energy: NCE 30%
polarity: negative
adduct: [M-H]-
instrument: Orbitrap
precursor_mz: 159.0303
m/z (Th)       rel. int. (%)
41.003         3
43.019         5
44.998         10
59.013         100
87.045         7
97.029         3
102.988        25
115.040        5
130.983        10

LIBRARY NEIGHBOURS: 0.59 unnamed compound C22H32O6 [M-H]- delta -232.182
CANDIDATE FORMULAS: C6H8O5 (+2.5 ppm), C7H12S2 (-2.9 ppm)
FORMULA: C6H8O5
FRAGMENTS: 115.040 C5H7O3-, 97.029 C5H5O2-, 87.045 C4H7O2-, 59.013 C2H3O2-, 44.998 CHO2-, 43.019 C2H3O-
RDBE: 3
NAME: 2-Oxoadipic acid
SMILES: O=C(O)CCCC(=O)C(=O)O
MAIN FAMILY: Hominidae
